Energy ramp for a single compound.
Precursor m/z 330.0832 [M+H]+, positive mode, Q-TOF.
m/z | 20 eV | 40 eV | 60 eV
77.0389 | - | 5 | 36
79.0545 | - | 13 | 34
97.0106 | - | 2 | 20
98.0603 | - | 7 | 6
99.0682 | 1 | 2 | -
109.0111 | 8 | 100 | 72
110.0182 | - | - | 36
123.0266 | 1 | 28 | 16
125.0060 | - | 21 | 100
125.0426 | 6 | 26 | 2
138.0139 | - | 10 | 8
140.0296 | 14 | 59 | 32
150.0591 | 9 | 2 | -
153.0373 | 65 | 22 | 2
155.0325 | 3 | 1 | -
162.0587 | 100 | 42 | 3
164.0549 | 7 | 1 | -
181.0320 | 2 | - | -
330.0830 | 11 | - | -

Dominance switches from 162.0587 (C6H12NO2S+) to 125.0060 (C6H5OS+) across the collision energy range.
From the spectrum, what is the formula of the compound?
C14H19NO4S2
SMILES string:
CSc1ccc(OCC(=O)N(C)C2CCS(=O)(=O)C2)cc1
